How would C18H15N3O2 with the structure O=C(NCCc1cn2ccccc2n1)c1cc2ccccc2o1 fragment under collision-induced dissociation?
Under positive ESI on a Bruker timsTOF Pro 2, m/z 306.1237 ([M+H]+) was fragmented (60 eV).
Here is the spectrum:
strong (>30%): 145.0770 [C9H9N2+]
medium (5-30%): 78.0349 89.0395 [C7H5+] 117.0582 [C8H7N+] 118.0654 [C8H8N+] 119.0619 [C7H7N2+] 132.0693 [C8H8N2+] 145.0295 [C9H5O2+]
Ion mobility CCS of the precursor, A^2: 174.0
